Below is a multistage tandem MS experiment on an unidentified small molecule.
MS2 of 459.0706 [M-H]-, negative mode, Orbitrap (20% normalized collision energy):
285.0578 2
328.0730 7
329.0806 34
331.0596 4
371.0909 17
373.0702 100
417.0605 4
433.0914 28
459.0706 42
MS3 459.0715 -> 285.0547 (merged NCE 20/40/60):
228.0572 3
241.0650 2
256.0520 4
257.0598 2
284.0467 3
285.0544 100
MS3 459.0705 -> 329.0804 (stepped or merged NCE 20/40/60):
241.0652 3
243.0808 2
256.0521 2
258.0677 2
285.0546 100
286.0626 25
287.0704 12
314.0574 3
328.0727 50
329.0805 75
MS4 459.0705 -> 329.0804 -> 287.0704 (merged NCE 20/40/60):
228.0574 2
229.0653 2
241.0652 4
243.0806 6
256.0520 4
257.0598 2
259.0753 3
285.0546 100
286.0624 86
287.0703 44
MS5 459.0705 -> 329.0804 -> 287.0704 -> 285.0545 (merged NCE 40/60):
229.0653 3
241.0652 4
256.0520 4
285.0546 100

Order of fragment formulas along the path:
C25H15O9- -(C4H2O5)-> C21H13O4- -(C2H2O)-> C19H11O3- -(H2)-> C19H9O3-
Formula	C25H16O9
Class	Organoheterocyclic compounds > Benzopyrans > 1-benzopyrans
Smiles	c1(OC(C)=O)ccc2c(c1)Oc1cc(OC(C)=O)ccc1C21OC(=O)c2cc(C(=O)O)ccc21
Name	5-Carboxyfluorescein diacetate
